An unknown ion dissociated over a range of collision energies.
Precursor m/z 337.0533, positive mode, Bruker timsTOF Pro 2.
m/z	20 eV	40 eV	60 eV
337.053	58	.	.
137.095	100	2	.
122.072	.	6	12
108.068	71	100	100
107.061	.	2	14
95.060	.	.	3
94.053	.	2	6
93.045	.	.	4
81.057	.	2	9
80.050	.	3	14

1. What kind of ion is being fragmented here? [M+H]+
2. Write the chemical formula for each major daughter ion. 122.072 C6H8N3+; 108.068 C6H8N2+; 107.061 C6H7N2+; 80.050 C5H6N+
3. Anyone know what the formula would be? C14H13ClN4O2S
4. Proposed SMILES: c1cnc(N(C)C)c(NS(=O)(=O)c2ccc(C#N)cc2Cl)c1
